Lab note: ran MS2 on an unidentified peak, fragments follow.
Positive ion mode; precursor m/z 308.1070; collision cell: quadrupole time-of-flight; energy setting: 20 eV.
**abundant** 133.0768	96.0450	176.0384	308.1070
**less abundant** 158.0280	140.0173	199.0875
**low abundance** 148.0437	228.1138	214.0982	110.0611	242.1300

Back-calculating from [M+H]+, 308.1070 - 1.0073 yields a neutral mass of 307.0997 Da.
Mass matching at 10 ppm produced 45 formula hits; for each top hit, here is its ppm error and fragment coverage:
C12H11F2N7O +1.3 ppm, 96%
C14H17N3O3S +2.2 ppm, 100%
C9H12F3N7O2 -2.4 ppm, 96%
C9H18ClN7OS +4.9 ppm, 96%
m/z 242.1300 -> C14H16N3O+ (from C14H17N3O3S); no match within C12H11F2N7O.
Chosen: C14H17N3O3S. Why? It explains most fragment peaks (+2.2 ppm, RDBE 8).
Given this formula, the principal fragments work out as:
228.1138 C13H14N3O+, loss of CH4O2S
199.0875 C12H11N2O+, loss of C2H7NO2S
148.0437 C5H10NO2S+, loss of C9H8N2O
133.0768 C8H9N2+, loss of C6H9NO3S
Substructures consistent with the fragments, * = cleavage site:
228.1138 *CNCC(*)Cc1nc(-c2cccc(C)c2)no1
199.0875 *CC(*)Cc1nc(-c2cccc(C)c2)no1
148.0437 *CC1CNCCS1(=O)=O
Formula C14H17N3O3S - structure Cc1cccc(-c2noc(CC3CNCCS3(=O)=O)n2)c1.
